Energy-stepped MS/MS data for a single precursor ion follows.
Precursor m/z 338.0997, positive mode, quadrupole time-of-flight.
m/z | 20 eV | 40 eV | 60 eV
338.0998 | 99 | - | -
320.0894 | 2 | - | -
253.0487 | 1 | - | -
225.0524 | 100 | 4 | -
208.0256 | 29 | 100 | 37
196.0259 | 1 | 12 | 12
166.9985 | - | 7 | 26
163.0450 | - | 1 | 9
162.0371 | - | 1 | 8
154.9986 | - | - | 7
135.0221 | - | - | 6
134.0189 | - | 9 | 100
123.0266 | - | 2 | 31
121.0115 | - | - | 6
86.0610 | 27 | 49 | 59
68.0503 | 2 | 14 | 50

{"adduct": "[M+H]+", "formula": "C15H19N3O2S2", "smiles": "Cc1nc(-c2ccc(CCNC(=O)C3CC(O)CN3)s2)cs1", "name": "4-hydroxy-N-{2-[5-(2-methyl-1,3-thiazol-4-yl)thiophen-2-yl]ethyl}pyrrolidine-2-carboxamide"}
